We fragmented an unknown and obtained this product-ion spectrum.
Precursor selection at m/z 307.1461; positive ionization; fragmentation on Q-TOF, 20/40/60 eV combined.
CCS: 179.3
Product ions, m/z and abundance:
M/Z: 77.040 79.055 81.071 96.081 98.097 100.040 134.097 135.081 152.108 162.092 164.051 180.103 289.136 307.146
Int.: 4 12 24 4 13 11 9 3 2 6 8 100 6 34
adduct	[M+H]+
neutral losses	H2O (water) to 289.136
formula	C16H19FN2O3
smiles	c1(O)ccc(NC(=O)CCc2ncc(C(C)(C)C)o2)c(F)c1
